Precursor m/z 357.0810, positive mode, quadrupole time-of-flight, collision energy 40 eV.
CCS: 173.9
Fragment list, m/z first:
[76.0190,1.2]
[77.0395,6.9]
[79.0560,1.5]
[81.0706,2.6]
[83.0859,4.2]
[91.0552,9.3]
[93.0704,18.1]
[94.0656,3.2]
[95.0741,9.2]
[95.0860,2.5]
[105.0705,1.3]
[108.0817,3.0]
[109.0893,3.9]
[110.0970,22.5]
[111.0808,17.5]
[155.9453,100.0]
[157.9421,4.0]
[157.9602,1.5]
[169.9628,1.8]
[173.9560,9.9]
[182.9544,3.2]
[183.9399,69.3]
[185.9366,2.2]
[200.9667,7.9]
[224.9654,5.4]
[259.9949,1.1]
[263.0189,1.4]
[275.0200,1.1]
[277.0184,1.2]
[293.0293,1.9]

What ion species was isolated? [M+H]+. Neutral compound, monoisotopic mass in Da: 356.0736. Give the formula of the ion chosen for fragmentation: C15H22BrN2O3+. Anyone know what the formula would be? C15H21BrN2O3. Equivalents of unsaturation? 6. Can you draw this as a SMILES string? CCOC1CC(CO)(NC(=O)c2ccc(Br)cn2)C1(C)C.
